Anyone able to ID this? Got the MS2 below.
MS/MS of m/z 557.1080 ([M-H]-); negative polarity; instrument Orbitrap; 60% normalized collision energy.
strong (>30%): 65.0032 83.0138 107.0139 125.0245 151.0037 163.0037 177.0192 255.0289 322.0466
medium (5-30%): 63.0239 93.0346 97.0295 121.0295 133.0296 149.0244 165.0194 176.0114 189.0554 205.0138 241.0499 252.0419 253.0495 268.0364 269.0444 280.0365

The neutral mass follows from [M-H]- as 557.1080 + 1.0073 = 558.1153 Da.
We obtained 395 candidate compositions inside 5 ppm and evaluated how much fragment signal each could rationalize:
C25H23ClN4O9 -0.1 ppm, 100%
C24H23N4O10P +0.2 ppm, 100%
C29H17F3N4O5 +0.3 ppm, 100%
C30H22O11 -1.7 ppm, 100%
Equal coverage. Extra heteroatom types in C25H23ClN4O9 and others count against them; C30H22O11 stands (-1.7 ppm, RDBE 20).
Annotated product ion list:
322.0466 C18H10O6-, loss of C12H11O5
255.0289 C14H7O5-, loss of C16H14O6
177.0192 C9H5O4-, loss of C21H16O7
163.0037 C8H3O4-, loss of C22H18O7
151.0037 C7H3O4-, loss of C23H18O7
125.0245 C6H5O3-, loss of C24H16O8
107.0139 C6H3O2-, loss of C24H18O9
Candidate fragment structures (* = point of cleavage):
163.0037 *C1(*)Oc2cc(O)cc(O)c2C1=O
151.0037 *Oc1cc(O)cc(O)c1C(*)=O
125.0245 *Oc1cc(O)cc(O)c1*
107.0139 *c1cc(O)cc(O)c1*
Class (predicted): 2-arylbenzofuran flavonoids
Record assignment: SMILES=O=C1c2c(O)cc(O)cc2OC12c1c(cc(O)c3c1OC(c1ccc(O)cc1)C(O)C3)OC2(O)c1ccc(O)cc1; formula=C30H22O11
